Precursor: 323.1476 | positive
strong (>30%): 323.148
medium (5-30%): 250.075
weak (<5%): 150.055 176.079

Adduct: [M+Na]+
Formula: C16H20N4O2
Smiles: c1(=O)cccnn1CCCNC(=O)Nc1ccc(C)cc1C
Instrument: Orbitrap ID-X
Collision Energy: NCE 20%
